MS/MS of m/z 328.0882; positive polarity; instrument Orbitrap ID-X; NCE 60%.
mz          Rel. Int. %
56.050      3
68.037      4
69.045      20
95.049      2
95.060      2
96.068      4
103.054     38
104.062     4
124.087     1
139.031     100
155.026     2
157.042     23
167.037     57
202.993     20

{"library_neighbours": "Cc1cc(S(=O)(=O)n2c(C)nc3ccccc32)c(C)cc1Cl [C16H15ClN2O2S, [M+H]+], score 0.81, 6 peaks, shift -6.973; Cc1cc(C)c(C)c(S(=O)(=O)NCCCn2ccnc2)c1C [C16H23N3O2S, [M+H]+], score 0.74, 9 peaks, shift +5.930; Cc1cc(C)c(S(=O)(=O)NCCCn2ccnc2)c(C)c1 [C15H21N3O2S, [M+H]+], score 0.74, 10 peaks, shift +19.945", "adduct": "[M+H]+", "formula": "C14H18ClN3O2S", "fragments": "202.993 C8H8ClO2S+; 139.031 C8H8Cl+; 104.062 C8H8+; 103.054 C8H7+; 96.068 C5H8N2+; 69.045 C3H5N2+; 68.037 C3H4N2+", "smiles": "Cc1cc(S(=O)(=O)NCCCn2ccnc2)c(C)cc1Cl"}
